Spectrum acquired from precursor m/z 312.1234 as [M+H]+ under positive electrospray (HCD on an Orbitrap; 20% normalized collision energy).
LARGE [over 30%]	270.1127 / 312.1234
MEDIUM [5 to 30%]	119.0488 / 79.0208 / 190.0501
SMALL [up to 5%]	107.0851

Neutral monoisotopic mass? 311.1158. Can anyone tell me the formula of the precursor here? C18H18NO4+. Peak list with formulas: 270.1127 C16H16NO3+; 190.0501 C10H8NO3+; 119.0488 C8H7O+; 107.0851 C8H11+. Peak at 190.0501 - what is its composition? C10H8NO3+. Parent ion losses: C2H2O (ketene) to 270.1127. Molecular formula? C18H17NO4. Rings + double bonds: 11. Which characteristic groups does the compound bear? ester; imide; benzene ring. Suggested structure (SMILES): CC(=O)Oc1ccc(N2C(=O)C3C4C=CC(CC4)C3C2=O)cc1.
